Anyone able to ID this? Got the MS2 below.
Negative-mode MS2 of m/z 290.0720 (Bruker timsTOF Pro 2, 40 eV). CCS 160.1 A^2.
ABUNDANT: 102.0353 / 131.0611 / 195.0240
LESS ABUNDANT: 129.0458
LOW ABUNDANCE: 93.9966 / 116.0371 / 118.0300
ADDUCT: [M-H]-
FORMULA: C12H13N5O2S
NAME: 3-cyano-N-methyl-N-[(3-methyl-1H-1,2,4-triazol-5-yl)methyl]benzene-1-sulfonamide
SMILES: Cc1n[nH]c(CN(C)S(=O)(=O)c2cccc(C#N)c2)n1
